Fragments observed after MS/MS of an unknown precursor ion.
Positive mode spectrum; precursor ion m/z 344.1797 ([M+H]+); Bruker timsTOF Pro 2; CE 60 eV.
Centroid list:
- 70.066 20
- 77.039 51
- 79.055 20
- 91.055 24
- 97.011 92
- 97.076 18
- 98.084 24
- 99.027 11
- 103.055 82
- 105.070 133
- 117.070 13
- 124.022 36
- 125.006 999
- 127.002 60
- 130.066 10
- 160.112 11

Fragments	125.006 C6H5OS+; 105.070 C8H9+; 97.011 C5H5S+
Diagnostic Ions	91.055 = benzyl/tropylium, 77.039 = phenyl
Formula	C19H25N3OS
Rdbe	9
Smiles	C1CN(CC(NC(=O)c2ccc(C)s2)c2ccccc2)CCN1C
